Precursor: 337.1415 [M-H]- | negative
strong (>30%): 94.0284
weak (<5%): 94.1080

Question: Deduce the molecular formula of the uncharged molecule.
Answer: C17H18N6O2
Question: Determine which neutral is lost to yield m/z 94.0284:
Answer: C12H13N5O
Question: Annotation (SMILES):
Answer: Cn1cc(-c2nc3n(c2NC(=O)c2cccc(=O)[nH]2)CCCC3)cn1
Question: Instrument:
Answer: Bruker timsTOF Pro 2
Question: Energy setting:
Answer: 40 eV
Question: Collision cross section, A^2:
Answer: 206.4
